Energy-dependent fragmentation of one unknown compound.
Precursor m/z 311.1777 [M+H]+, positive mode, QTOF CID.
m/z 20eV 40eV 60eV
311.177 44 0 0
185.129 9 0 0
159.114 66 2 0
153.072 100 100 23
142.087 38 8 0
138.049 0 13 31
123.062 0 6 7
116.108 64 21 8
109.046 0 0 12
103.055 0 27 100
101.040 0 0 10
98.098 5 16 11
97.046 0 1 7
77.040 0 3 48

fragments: 159.114 C7H15N2O2+; 153.072 C9H10FO+; 142.087 C7H12NO2+; 138.049 C8H7FO+; 116.108 C6H14NO+; 109.046 C7H6F+; 98.098 C6H12N+
formula: C16H23FN2O3
smiles: COc1cccc(F)c1C(C)NC(=O)N1CCCC(CO)C1
